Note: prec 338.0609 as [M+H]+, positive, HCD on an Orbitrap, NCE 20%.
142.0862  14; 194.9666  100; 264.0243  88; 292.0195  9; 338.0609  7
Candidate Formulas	C8H11F4N3O7 (+0.9 ppm), C16H16ClNO3S (-0.9 ppm), C8H18Cl2FN5O2S (-1.8 ppm); 47 CHNOPSFCl formulas within 5 ppm
Formula	C16H16ClNO3S
Precursor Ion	C16H17ClNO3S+
Fragments	264.0243 C13H11ClNOS+, 194.9666 C9H4ClOS+, 142.0862 C7H12NO2+
Groups	ester; amide; benzene ring; pyrrolidine; thiophene; aryl chloride
Smiles	CCOC(=O)C1CCCN1C(=O)c1sc2ccccc2c1Cl
